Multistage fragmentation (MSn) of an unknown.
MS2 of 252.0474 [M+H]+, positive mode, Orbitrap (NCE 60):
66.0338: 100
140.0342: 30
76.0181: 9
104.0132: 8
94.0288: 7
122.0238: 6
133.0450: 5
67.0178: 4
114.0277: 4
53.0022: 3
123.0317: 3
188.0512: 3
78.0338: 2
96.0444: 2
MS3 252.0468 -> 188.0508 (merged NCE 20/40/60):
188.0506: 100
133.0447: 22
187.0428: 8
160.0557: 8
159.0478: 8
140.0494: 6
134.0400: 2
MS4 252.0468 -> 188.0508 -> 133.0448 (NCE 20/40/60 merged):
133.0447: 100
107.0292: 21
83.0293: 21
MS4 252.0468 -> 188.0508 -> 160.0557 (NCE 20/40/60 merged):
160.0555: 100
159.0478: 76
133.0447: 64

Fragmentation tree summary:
C12H8F2NO3+ -(CHFO2)-> C11H7FNO+ -(C2HNO)-> C9H6F+
C12H8F2NO3+ -(CHFO2)-> C11H7FNO+ -(CO)-> C10H7FN+
- Which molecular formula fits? C12H7F2NO3
- Structure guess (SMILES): O=C(O)c1ccnc(Oc2ccc(F)cc2F)c1
